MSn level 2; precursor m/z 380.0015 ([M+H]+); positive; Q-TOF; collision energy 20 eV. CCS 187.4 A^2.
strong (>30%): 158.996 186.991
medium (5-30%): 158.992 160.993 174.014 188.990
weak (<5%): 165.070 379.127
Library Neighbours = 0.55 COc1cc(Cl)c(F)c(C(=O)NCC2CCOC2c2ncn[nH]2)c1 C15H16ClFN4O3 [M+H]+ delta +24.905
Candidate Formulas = C13H9Cl2F2N3O4 (+1.1 ppm), C9H10ClF3N3O6P (-1.5 ppm), C11H11Cl2F4N3OS (+1.6 ppm); 158 CHNOPSFCl formulas within 10 ppm
Formula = C13H9Cl2F2N3O4
Smiles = O=C(Cn1cc(Cl)c(=O)[nH]c1=O)Nc1ccc(OC(F)F)c(Cl)c1
